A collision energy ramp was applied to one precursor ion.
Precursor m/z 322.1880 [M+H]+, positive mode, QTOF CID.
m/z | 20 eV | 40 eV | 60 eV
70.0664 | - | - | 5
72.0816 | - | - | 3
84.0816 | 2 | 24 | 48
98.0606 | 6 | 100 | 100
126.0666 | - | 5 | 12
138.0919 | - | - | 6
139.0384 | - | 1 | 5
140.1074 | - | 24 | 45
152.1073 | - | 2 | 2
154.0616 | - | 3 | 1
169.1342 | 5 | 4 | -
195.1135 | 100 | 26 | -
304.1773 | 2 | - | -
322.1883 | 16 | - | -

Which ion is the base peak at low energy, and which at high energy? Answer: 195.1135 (C10H15N2O2+) and 98.0606 (C5H8NO+), respectively.
Interpreted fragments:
195.1135 C10H15N2O2+, 140.1074 C8H14NO+, 126.0666 C5H8N3O+, 98.0606 C5H8NO+, 84.0816 C5H10N+
Which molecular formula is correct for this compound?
C15H23N5O3
Which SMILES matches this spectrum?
COc1nn(C)cc1NC(=O)N1CCC(C(=O)N2CCCC2)C1
What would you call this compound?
N-(3-methoxy-1-methyl-1H-pyrazol-4-yl)-3-(pyrrolidine-1-carbonyl)pyrrolidine-1-carboxamide
